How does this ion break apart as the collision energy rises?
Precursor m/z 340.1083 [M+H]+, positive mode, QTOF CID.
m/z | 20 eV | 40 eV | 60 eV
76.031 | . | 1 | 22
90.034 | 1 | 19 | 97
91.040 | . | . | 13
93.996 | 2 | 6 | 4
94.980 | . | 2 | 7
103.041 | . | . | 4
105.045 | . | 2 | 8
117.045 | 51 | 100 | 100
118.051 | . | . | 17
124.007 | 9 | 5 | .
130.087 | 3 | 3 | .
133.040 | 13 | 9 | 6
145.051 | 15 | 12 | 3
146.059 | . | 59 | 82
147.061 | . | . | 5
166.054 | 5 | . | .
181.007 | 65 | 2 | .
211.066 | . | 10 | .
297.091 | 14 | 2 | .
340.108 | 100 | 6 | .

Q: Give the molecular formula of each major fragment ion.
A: 145.051 C7H5N4+; 76.031 C6H4+
Q: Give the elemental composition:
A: C13H17N5O4S
Q: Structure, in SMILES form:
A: CCCN(CC(=O)OC)S(=O)(=O)c1ccc(-n2cnnn2)cc1
